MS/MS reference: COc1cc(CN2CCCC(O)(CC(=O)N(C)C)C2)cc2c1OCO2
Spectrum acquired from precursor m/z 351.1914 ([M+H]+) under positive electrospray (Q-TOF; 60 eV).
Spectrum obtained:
77.039	386	C6H5+
79.054	120	C6H7+
92.026	89	C6H4O+
94.042	55	C6H6O+
107.050	24	C7H7O+
109.065	21	C7H9O+
120.021	212	C7H4O2+
122.037	94	C7H6O2+
135.045	51	C8H7O2+
150.032	45
165.056	999	C9H9O3+
CCS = 184.3
